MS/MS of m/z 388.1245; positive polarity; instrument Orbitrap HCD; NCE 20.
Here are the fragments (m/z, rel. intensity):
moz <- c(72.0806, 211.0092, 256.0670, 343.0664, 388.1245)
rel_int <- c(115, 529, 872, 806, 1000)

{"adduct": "[M+H]+", "formula": "C20H22ClN3OS", "neutral_losses": "C2H7N (dimethylamine or ethylamine) to 343.0664", "smiles": "CN(C)CCN(C(=O)CCc1ccccc1)c1nc2c(Cl)cccc2s1"}
